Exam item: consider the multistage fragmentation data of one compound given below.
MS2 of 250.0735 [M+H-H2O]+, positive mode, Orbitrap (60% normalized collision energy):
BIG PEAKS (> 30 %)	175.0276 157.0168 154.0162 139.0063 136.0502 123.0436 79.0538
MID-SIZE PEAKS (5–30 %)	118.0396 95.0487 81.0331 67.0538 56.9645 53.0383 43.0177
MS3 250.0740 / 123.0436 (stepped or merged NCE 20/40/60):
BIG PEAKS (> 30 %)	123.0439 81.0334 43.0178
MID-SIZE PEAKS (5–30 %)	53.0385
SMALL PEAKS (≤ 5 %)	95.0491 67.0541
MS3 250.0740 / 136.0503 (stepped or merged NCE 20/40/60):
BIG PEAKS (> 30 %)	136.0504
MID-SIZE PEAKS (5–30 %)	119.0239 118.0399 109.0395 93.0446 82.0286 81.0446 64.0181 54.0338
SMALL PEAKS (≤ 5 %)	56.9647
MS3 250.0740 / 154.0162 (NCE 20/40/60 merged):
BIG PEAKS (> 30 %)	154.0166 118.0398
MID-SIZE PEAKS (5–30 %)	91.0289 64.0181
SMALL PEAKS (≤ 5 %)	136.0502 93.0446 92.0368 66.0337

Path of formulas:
C12H13ClN3O+, minus C6H8O gives C6H5ClN3+
FORMULA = C12H14ClN3O2
SMILES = n1(C2CC(O)C(CO)C2)ccc2c(Cl)ncnc21
